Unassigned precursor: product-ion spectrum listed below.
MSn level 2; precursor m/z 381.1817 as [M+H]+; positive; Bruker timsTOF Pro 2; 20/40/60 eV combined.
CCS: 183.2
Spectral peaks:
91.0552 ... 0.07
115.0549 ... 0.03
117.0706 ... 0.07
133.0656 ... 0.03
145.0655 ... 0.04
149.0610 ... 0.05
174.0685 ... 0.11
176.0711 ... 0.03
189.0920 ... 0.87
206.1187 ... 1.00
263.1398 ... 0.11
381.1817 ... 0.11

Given [M+H]+, one obtains M = 381.1817 - 1.0073 = 380.1744 Da.
At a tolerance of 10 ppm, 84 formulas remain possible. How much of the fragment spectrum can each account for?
C15H24N8O2S +0.3 ppm, 100%
C19H25FN2O5 -0.9 ppm, 100%
C22H24N2O4 +2.1 ppm, 100%
C17H25ClN6O2 +4.4 ppm, 100%
Fragment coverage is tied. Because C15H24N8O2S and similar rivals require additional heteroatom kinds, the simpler C22H24N2O4 is chosen (+2.1 ppm; RDBE 12).
Going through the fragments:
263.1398 C14H19N2O3+, loss of C8H6O
206.1187 C12H16NO2+, loss of C10H9NO2
189.0920 C12H13O2+, loss of C10H12N2O2
174.0685 C11H10O2+, loss of C11H15N2O2
149.0610 C9H9O2+, loss of C13H16N2O2
117.0706 C9H9+, loss of C13H16N2O4
91.0552 C7H7+, loss of C15H18N2O4; benzyl/tropylium
Solution: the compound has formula C22H24N2O4 and SMILES O=C(Cc1ccccc1)NCC(=O)N1CCCC1c1cccc2c1OCCO2.
